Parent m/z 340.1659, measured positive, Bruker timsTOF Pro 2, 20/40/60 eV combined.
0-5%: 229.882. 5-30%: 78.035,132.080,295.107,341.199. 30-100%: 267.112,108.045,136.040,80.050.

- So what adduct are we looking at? [M+H]+
- What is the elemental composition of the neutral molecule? C19H21N3O3
- Predicted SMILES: CCNC(=O)C1Cc2ccccc2CN1C(=O)c1ccn(C)c(=O)c1
